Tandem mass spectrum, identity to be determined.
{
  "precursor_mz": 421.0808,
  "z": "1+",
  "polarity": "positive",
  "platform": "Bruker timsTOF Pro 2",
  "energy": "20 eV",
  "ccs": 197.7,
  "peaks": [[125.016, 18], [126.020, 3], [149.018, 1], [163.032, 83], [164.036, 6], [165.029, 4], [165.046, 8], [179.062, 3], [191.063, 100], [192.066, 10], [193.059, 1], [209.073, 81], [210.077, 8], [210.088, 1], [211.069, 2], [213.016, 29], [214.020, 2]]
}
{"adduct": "[M+H]+", "formula": "C20H21ClN2O2S2", "smiles": "CCn1c(SC(c2ccc(Cl)cc2)C2CCOCC2)nc2ccsc2c1=O"}
